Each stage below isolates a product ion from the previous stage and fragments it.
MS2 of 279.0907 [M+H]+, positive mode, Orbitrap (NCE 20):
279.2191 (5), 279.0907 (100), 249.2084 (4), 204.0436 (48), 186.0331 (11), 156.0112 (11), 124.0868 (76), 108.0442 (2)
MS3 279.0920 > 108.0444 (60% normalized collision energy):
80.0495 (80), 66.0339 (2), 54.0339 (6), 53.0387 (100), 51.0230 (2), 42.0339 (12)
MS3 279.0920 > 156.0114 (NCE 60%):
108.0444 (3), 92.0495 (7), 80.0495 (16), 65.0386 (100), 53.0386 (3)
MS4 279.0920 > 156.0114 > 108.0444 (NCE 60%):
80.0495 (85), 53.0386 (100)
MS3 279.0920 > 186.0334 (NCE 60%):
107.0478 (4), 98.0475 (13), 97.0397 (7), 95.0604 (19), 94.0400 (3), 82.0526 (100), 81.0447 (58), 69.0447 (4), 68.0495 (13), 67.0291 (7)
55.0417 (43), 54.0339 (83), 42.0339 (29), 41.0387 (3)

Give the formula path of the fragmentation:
C12H15N4O2S+ -(C6H9N3)-> C6H6NO2S+ -(OS)-> C6H6NO+
C12H15N4O2S+ -(C6H7N)-> C6H8N3O2S+
formula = C12H14N4O2S
name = Sulfisomidine
smiles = Cc1cc(NS(=O)(=O)c2ccc(N)cc2)nc(C)n1
